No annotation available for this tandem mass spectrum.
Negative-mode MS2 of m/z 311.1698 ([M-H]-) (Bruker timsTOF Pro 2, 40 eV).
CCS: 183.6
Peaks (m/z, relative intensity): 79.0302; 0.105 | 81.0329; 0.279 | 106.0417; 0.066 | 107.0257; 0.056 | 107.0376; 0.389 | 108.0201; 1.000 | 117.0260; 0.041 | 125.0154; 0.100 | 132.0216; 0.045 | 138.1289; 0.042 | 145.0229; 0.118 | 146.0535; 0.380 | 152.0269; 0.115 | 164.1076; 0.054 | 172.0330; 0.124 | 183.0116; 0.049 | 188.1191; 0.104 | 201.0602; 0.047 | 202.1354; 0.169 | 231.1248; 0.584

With [M-H]- as the ion type, we get M = 311.1698 + 1.0073 = 312.1771.
Mass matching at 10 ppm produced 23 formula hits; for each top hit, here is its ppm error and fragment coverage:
C10H20N10O2 0.0 ppm, 85%
C15H22F2N4O +2.9 ppm, 100%
C8H19F3N10 +7.9 ppm, 70%
Note: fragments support C15H22F2N4O best. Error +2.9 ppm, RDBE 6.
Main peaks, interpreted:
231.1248 C12H15N4O-, loss of C3H6F2
172.0330 C6H4F2N3O-, loss of C9H17N
152.0269 C6H3FN3O-, loss of C9H18FN
146.0535 C5H6F2N3-, loss of C10H15NO
108.0201 C4H2N3O-, loss of C11H19F2N
The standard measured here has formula C15H22F2N4O and structure CC(C)(C)C1=CCN(C(=O)Nc2cnn(CC(F)F)c2)CC1.
